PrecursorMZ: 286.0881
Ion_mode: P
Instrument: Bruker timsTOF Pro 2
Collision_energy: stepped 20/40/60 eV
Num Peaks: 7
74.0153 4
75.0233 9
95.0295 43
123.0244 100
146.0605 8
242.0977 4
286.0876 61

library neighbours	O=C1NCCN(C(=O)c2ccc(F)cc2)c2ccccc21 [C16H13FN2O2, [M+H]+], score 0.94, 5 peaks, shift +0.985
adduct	[M+H]+
candidate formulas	C10H20ClNO4S (+2.3 ppm), C16H12FNO3 (+2.5 ppm), C8H19N3O4S2 (-3.1 ppm), C10H14F3NO5 (-5.6 ppm), C10H13FN5O2P (+6.1 ppm); 34 CHNOPSFCl formulas within 10 ppm
formula	C16H12FNO3
fragments	123.0244 C7H4FO+; 95.0295 C6H4F+; 75.0233 C6H3+
smiles	O=C(O)c1ccc2c(c1)CCN2C(=O)c1ccccc1F
